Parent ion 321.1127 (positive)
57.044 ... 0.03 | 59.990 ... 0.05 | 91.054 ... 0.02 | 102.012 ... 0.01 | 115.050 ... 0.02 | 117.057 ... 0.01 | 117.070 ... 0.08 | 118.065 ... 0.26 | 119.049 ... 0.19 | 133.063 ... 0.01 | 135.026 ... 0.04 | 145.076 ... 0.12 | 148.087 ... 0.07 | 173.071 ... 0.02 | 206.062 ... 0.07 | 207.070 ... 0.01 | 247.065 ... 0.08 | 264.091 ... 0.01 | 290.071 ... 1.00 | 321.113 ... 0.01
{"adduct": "[M+H]+", "candidate_formulas": "C13H16N6O2S (-0.4 ppm), C10H14F2N6O4 (+3.0 ppm), C7H19Cl2FN8O (+3.5 ppm), C12H20N2O6S (+3.8 ppm), C10H22F2N2O3S2 (+4.5 ppm); 33 CHNOPSFCl formulas within 5 ppm", "formula": "C13H16N6O2S", "precursor_ion": "C13H17N6O2S+", "fragments": "290.071 C12H12N5O2S+; 247.065 C11H11N4OS+; 59.990 CH2NS+", "smiles": "CNC(=O)NC(=O)CSc1nnc(-c2ccc(C)cc2)n1N", "instrument": "Orbitrap ID-X", "collision_energy": "merged NCE 15/20/60"}
